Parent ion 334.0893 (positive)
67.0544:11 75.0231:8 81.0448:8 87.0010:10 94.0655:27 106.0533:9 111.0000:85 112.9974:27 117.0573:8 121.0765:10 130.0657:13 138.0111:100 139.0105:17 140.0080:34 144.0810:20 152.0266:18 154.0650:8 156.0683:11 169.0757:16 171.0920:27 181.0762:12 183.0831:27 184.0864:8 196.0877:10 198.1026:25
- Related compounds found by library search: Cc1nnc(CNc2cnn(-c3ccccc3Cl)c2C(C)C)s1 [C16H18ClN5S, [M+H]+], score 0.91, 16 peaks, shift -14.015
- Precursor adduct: [M+H]+
- Neutral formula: C15H16ClN5S
- Assigned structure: n1csc(CNc2cnn(-c3ccccc3Cl)c2C(C)C)n1
- Compound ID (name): 1-(2-chlorophenyl)-5-(propan-2-yl)-N-[(1,3,4-thiadiazol-2-yl)methyl]-1H-pyrazol-4-amine
- MS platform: Bruker timsTOF Pro 2
- Which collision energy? 60 eV
- CCS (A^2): 174.6
